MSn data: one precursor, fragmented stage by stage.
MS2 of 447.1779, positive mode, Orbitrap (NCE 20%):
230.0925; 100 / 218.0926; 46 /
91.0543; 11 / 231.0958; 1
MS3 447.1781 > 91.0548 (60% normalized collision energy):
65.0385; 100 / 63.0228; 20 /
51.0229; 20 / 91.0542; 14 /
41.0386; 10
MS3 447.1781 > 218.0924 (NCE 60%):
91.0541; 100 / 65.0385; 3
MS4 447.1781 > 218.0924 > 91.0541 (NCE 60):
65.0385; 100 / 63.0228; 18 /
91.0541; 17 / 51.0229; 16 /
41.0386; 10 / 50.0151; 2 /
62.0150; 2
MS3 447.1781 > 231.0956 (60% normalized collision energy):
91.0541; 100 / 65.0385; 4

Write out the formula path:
C23H23N6O4+ -(C16H16N6O4)-> C7H7+
C23H23N6O4+ -(C12H11N3O2)-> C11H12N3O2+ -(C4H5N3O2)-> C7H7+
{"adduct": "[M+H]+", "formula": "C23H22N6O4", "smiles": "Nc1c(Cc2c(N)n(Cc3ccccc3)c(=O)[nH]c2=O)c(=O)[nH]c(=O)n1Cc1ccccc1"}
